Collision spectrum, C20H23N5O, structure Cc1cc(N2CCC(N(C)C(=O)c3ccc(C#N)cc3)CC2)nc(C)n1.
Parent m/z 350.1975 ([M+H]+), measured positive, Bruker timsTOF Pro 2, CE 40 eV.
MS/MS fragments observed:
350.199 55 C20H24N5O+
227.119 6 C14H15N2O+
199.087 3 C12H11N2O+
190.134 100 C11H16N3+
162.103 10 C9H12N3+
150.103 2 C8H12N3+
136.087 94 C7H10N3+
130.029 18 C8H4NO+
107.061 3 C6H7N2+
